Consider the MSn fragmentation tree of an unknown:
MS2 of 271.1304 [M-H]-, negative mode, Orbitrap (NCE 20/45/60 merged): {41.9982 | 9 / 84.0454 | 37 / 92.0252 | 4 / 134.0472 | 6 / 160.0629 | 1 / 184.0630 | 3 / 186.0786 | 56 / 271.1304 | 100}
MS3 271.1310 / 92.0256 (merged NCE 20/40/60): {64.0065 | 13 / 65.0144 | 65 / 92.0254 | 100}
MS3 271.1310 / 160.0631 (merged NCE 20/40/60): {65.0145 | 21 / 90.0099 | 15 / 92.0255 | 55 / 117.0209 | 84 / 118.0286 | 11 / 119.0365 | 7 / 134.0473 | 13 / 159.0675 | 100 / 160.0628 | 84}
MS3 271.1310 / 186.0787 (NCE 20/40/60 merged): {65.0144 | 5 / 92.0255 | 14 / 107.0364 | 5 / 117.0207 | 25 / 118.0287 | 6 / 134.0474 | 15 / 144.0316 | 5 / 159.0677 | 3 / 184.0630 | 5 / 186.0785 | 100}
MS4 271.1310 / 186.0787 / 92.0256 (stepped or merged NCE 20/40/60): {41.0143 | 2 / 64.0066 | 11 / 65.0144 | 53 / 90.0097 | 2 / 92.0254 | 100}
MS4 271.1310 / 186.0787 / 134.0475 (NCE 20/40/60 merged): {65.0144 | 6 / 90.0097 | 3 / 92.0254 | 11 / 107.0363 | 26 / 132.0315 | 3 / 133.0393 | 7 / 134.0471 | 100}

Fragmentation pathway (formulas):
C13H15N6O-, minus C6H9NO gives C7H6N5-
C13H15N6O-, minus C4H7NO gives C9H8N5-, minus C4H4 gives C5H4N5-
Which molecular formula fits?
C13H16N6O
Give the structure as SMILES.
O=C1CCCN1C1CCN(c2ncnc3nc[nH]c23)C1
